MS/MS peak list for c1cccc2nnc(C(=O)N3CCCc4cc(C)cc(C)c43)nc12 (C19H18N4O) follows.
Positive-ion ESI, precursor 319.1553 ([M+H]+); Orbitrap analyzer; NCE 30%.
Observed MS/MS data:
strong (>30%): 161.1199 [C11H15N+]
medium (5-30%): 160.1122 [C11H14N+] 188.1071 [C12H14NO+] 319.1554 [C19H19N4O+]
weak (<5%): 130.0401 [C7H4N3+]
